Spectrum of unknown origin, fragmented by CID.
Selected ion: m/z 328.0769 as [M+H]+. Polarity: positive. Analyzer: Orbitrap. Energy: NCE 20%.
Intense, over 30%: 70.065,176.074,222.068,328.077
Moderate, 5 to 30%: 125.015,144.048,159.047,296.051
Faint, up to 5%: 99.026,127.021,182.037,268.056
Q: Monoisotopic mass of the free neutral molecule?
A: 327.0696
Q: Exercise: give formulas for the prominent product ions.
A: 296.051 C14H15ClNO2S+; 222.068 C12H13ClNO+; 176.074 C7H14NO2S+; 159.047 C7H11O2S+; 144.048 C6H10NOS+; 125.015 C7H6Cl+; 70.065 C4H8N+
Q: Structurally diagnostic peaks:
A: 125.015 = chlorobenzyl; 70.065 = pyrrolinium (proline/pyrrolidine immonium)
Q: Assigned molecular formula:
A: C15H18ClNO3S
Q: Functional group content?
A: ester, amide, methoxy, thioether, benzene ring, pyrrolidine, aryl chloride
Q: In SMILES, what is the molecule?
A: COC(=O)CSC1CCN(C(=O)Cc2ccccc2Cl)C1
